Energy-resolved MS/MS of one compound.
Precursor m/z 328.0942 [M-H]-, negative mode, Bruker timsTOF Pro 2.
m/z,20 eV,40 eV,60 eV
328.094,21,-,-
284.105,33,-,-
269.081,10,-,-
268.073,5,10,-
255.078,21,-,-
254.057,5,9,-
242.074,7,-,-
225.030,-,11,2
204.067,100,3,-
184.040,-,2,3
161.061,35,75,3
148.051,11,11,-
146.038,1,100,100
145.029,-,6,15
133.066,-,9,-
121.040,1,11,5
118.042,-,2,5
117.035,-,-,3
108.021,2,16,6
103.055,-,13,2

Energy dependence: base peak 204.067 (C11H10NO3-) at low CE -> 146.038 (C7H4N3O-) at high CE.
formula	C16H15N3O5
smiles	COc1cccc2c1OCC(C(=O)Nc1ccn(CC(=O)O)n1)=C2
